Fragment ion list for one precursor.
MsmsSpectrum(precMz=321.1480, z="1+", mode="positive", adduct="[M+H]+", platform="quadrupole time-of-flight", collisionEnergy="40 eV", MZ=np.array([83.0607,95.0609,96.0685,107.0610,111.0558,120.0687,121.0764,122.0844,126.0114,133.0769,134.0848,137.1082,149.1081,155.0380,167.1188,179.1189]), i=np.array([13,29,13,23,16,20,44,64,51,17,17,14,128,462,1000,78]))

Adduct [M+H]+ -> M = 321.1480 - 1.0073 = 320.1407 Da
Mass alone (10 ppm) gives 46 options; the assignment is C16H21ClN4O, error +1.0 ppm, RDBE 8.
Going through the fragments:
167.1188 C9H15N2O+, loss of C7H7ClN2
155.0380 C7H8ClN2+, loss of C9H14N2O
149.1081 C9H13N2+, loss of C7H9ClN2O
126.0114 C6H5ClN+, loss of C10H17N3O
122.0844 C7H10N2+, loss of C9H12ClN2O
Annotated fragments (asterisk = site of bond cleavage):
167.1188 *C1CCCOC1c1nccn1C
155.0380 *CNc1ncc(Cl)cc1C
126.0114 *c1ncc(Cl)cc1C
122.0844 *CNc1ncc(*)cc1C
Match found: C16H21ClN4O / Cc1cc(Cl)cnc1NCC1CCCOC1c1nccn1C
